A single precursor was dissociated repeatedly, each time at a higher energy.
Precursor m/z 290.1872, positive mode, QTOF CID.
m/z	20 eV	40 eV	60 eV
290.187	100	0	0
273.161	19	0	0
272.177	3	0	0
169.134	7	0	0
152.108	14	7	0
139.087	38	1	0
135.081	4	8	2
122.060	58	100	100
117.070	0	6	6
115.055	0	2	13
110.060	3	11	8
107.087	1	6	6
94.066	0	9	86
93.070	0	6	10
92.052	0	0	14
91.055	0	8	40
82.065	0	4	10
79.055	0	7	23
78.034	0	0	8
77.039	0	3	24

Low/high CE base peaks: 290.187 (C16H24N3O2+) / 122.060 (C7H8NO+).
Q: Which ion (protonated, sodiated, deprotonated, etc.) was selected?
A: [M+H]+
Q: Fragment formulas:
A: 273.161 C16H21N2O2+, 152.108 C9H14NO+, 139.087 C7H11N2O+, 122.060 C7H8NO+, 115.055 C9H7+, 110.060 C6H8NO+, 94.066 C6H8N+, 91.055 C7H7+
Q: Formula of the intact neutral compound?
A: C16H23N3O2
Q: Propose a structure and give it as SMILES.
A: Cc1c[nH]c(=O)c(CNC(=O)C2CC23CCC(N)CC3)c1
Q: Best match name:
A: 6-amino-N-[(5-methyl-2-oxo-1,2-dihydropyridin-3-yl)methyl]spiro[2.5]octane-1-carboxamide
